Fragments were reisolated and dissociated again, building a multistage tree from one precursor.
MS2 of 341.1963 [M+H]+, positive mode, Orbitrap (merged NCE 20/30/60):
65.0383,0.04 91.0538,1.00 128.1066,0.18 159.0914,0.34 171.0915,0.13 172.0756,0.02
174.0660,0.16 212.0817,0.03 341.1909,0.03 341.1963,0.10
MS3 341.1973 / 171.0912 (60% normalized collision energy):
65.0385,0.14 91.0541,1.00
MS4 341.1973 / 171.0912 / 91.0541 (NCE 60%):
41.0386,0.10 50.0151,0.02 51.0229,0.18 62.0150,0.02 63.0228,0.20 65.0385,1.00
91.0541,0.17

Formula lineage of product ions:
C19H25N4O2+, minus C8H14N2O2 gives C11H11N2+, minus C4H4N2 gives C7H7+
What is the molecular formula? C19H24N4O2. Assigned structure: O=C(NCc1cnn(Cc2ccccc2)c1)N1CCOCC2(CC2)C1.
